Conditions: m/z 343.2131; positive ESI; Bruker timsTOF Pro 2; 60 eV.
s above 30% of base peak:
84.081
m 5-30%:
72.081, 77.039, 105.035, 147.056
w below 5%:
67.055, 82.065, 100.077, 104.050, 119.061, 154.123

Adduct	[M+H]+
Candidate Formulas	C19H26N4O2 (+0.7 ppm), C15H31FO7 (+1.3 ppm), C14H29F3N4S (-2.0 ppm), C17H25F3N4 (+7.9 ppm); 33 CHNOPSFCl formulas within 10 ppm
Formula	C19H26N4O2
Precursor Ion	C19H27N4O2+
Smiles	CC(C)C(=O)N1CCC(NC(C)c2nnc(-c3ccccc3)o2)CC1
